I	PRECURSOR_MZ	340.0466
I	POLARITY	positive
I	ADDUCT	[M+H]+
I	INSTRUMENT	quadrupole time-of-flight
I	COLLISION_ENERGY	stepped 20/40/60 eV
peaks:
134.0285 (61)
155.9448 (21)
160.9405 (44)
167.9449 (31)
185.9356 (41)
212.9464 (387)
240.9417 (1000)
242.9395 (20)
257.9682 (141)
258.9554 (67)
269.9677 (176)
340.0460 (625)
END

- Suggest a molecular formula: C14H15BrFN3O
- Structure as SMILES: c12ccc(Br)cn1c(F)c(C(=O)N1CCC(C)C1C)n2
